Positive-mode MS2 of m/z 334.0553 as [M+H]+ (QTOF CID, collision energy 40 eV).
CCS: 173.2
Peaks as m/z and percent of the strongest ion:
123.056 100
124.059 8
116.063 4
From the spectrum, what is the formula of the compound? C15H16BrN3O. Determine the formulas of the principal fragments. 123.056 C6H7N2O+, 116.063 C9H8+. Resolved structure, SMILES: Cc1cc(C(=O)NC2(c3cccc(Br)c3)CC2)nn1C. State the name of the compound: N-[1-(3-bromophenyl)cyclopropyl]-1,5-dimethyl-1H-pyrazole-3-carboxamide.
